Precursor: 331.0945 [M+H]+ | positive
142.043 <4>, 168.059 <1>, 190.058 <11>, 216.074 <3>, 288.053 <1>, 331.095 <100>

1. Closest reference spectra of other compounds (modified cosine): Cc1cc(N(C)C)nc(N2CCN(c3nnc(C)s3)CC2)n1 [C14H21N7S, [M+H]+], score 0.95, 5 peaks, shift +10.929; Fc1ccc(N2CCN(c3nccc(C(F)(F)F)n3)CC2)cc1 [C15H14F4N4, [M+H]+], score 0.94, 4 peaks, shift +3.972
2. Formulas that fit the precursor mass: C12H13F3N6S (-0.7 ppm), C15H23O2PS2 (-1.5 ppm), C13H19Cl2F3N2 (-1.6 ppm), C12H24FO3PS2 (-4.9 ppm); 43 CHNOPSFCl formulas within 5 ppm
3. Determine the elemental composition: C12H13F3N6S
4. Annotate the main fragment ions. 216.074 C9H9F3N3+, 190.058 C7H7F3N3+, 142.043 C5H8N3S+
5. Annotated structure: Cc1nnc(N2CCN(c3cc(C(F)(F)F)ncn3)CC2)s1
6. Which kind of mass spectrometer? Orbitrap ID-X
7. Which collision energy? NCE 20
